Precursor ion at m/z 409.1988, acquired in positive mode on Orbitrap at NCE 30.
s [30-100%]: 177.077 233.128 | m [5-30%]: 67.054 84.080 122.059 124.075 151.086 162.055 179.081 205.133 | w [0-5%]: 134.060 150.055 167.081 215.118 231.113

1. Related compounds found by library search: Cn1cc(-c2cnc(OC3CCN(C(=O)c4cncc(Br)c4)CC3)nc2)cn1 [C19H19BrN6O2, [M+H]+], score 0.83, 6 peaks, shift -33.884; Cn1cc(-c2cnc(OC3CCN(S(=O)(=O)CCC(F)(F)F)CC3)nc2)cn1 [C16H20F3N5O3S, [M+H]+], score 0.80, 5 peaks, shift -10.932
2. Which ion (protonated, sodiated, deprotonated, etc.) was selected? [M+H]+
3. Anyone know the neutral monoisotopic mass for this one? 408.1910
4. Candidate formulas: C21H24N6O3 (+1.3 ppm), C21H32N2O2S2 (+2.5 ppm), C15H26F2N6O5 (-4.3 ppm), C20H28N2O7 (+4.6 ppm); 58 CHNOPSFCl formulas within 5 ppm
5. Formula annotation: C21H24N6O3
6. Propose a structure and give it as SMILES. Cn1cc(-c2cnc(OC3CCN(C(=O)c4noc5c4CCCC5)CC3)nc2)cn1
